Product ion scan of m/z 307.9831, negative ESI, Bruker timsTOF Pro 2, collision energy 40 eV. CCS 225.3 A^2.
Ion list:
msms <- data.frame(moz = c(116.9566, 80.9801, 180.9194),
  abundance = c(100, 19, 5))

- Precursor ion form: [M-H]-
- Identify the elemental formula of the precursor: C10H11ClNO4S2-
- what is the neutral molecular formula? C10H12ClNO4S2
- Which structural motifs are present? carboxylic acid, sulfonamide, pyrrolidine, thiophene, aryl chloride
- Proposed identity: 1-[(5-chlorothiophen-2-yl)sulfonyl]-3-methylpyrrolidine-2-carboxylic acid
- Candidate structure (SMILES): C1(C)CCN(S(=O)(=O)c2ccc(Cl)s2)C1C(=O)O
